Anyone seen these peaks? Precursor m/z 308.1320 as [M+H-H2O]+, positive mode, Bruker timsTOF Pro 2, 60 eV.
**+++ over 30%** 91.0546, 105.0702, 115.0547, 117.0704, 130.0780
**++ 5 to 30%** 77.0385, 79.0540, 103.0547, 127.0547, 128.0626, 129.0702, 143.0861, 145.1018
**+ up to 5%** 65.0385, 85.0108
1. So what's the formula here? C17H16FN5O
2. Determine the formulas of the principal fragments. 91.0546 C7H7+; 79.0540 C6H7+; 77.0385 C6H5+
3. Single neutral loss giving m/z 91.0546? C10H8FN5
4. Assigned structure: O=C(NCc1ccccn1)Nc1ccnn1Cc1ccccc1F
